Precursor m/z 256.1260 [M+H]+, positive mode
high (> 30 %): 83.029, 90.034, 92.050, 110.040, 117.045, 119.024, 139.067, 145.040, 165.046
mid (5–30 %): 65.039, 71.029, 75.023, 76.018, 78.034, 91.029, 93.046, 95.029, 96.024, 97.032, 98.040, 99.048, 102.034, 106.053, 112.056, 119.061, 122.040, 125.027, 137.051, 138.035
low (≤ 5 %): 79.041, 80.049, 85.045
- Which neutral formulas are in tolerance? C7H21N5OS2 (-0.1 ppm), C12H15F2N3O (+1.6 ppm), C11H20ClF2NO (-5.6 ppm), C9H22ClN3OS (+5.9 ppm); 12 CHNOPSFCl formulas within 10 ppm
- Elemental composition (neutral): C12H15F2N3O
- Assign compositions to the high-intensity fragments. 165.046 C8H6FN2O+; 145.040 C8H5N2O+; 139.067 C7H8FN2+; 119.061 C7H7N2+; 117.045 C7H5N2+; 110.040 C6H5FN+; 92.050 C6H6N+; 90.034 C6H4N+
- Connectivity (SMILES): N(C(=O)NC1CC1C)c1cnc(C(F)F)c(C)c1
- Instrument: Bruker timsTOF Pro 2
- Collision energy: 60 eV
- Collision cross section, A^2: 158.5
